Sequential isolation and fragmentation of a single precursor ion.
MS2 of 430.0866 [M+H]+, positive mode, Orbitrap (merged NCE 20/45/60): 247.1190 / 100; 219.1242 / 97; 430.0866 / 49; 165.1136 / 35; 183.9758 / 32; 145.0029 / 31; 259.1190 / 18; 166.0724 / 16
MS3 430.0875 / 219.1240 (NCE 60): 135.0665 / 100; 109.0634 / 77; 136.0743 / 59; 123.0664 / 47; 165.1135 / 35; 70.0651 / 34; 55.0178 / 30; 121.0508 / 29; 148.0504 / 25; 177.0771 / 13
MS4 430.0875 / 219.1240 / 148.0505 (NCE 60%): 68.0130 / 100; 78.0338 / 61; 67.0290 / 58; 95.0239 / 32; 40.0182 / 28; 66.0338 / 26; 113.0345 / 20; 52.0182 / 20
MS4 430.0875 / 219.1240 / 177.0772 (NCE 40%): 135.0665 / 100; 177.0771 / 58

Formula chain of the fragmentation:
C19H21BrN5O2+, minus C8H6BrNO gives C11H15N4O+, minus C4H9N gives C7H6N3O+
C19H21BrN5O2+, minus C8H6BrNO gives C11H15N4O+, minus C3H6 gives C8H9N4O+
Question: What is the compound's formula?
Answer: C19H20BrN5O2
Question: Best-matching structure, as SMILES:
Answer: O=C(Nc1cncnc1N1CCCC1)C1CC(=O)N(c2cccc(Br)c2)C1
